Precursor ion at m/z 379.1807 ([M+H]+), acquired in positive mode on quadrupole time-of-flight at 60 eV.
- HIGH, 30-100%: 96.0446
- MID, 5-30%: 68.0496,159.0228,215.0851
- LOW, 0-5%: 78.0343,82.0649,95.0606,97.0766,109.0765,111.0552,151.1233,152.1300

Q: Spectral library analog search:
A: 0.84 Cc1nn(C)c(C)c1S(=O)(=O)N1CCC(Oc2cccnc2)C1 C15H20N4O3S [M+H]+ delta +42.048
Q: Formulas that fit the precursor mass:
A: C18H32ClO4P (+2.0 ppm), C18H26N4O3S (+2.3 ppm), C18H29F2O4P (-9.9 ppm); 80 CHNOPSFCl formulas within 10 ppm
Q: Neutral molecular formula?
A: C18H26N4O3S
Q: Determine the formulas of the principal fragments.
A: 215.0851 C9H15N2O2S+; 151.1233 C9H15N2+; 96.0446 C5H6NO+; 95.0606 C5H7N2+; 68.0496 C4H6N+
Q: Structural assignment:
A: Cc1nn(CC(C)C)c(C)c1S(=O)(=O)N1CCC(Oc2cccnc2)C1
Q: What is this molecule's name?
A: 3-[(1-{[3,5-dimethyl-1-(2-methylpropyl)-1H-pyrazol-4-yl]sulfonyl}pyrrolidin-3-yl)oxy]pyridine
